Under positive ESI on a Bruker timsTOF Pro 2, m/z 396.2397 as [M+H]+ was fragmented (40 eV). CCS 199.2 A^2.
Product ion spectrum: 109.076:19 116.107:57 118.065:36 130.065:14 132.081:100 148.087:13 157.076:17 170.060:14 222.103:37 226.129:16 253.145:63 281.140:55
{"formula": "C22H29N5O2", "smiles": "Cc1c(-c2cc(CNc3ccccc3CN3CCC(CO)CC3)on2)cnn1C"}
